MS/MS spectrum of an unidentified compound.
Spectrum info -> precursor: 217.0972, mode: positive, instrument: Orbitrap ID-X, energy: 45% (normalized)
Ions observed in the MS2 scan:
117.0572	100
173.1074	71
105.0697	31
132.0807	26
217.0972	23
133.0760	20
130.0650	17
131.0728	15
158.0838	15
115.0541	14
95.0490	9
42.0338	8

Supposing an [M+H]+ ion, M works out to 217.0972 - 1.0073 = 216.0899 Da.
Even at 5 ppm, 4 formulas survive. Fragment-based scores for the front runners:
C12H12N2O2 +0.2 ppm, 100%
C7H15F3N2S -4.1 ppm, 3%
C7H13ClN6 +4.2 ppm, 3%
The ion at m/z 173.1074 discriminates the candidates: C12H12N2O2 gives C11H13N2+, while C7H13ClN6 offers no subformula.
Fragment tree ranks C12H12N2O2 first (+0.2 ppm, RDBE 8).
Fragments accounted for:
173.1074 C11H13N2+, loss of carbon dioxide (CO2)
158.0838 C10H10N2+, loss of C2H3O2
Annotated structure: 3,5-Dimethyl-1-phenyl-1H-pyrazole-4-carboxylic acid (C12H12N2O2), Cc1nn(-c2ccccc2)c(C)c1C(=O)O
